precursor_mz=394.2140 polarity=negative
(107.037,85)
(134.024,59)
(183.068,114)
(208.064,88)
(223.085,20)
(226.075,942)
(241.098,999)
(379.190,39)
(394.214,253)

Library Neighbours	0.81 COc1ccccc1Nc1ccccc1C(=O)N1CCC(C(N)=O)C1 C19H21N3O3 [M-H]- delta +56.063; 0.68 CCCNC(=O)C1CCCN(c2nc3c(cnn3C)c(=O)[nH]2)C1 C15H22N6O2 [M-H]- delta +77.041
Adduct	[M-H]-
Formula	C23H29N3O3
Fragments	241.098 C14H13N2O2-; 226.075 C13H10N2O2-; 208.064 C13H8N2O-; 183.068 C12H9NO-; 107.037 C6H5NO-
Groups	amide, methoxy, aniline nitrogen, benzene ring
Smiles	COc1ccc(Nc2ccccc2C(=O)NCCC(=O)N2CCCCCC2)cc1
Instrument	Bruker timsTOF Pro 2
Collision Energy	stepped 20/40/60 eV
Ccs	196.8
